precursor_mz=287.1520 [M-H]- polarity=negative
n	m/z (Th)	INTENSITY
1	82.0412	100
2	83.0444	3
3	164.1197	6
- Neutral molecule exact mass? 288.1586
- Formula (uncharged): C15H20N4O2
- Identify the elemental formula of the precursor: C15H19N4O2-
- Which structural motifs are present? urea; furan; pyrazole
- Structural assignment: C1CCCCC1n1nccc1NC(=O)NCc1ccoc1
- MS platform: Bruker timsTOF Pro 2
- CE: 40 eV
- CCS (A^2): 173.9
